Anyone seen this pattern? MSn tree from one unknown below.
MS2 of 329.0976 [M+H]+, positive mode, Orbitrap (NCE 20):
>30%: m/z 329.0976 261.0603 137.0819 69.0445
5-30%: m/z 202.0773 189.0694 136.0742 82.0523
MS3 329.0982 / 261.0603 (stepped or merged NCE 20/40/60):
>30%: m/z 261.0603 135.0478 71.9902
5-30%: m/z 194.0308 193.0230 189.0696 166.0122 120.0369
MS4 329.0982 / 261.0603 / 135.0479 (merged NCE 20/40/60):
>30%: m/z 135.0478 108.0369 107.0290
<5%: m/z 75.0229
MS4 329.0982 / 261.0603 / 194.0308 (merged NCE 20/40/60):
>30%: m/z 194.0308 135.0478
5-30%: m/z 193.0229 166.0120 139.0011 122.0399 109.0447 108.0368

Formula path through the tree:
C15H14FN6S+, minus C3H4N2 gives C12H10FN4S+
formula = C15H13FN6S
smiles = Fc1ccc(-c2cn3nc(NCCn4ccnc4)sc3n2)cc1
